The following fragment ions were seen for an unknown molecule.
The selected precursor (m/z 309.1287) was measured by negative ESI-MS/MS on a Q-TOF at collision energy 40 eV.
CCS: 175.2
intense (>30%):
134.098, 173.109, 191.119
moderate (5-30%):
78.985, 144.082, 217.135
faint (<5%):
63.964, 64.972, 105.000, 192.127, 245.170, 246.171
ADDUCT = [M-H]-
FORMULA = C15H22N2O3S
SMILES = Cc1cc(C)c(NC(=O)CN2CCS(=O)(=O)CC2)c(C)c1
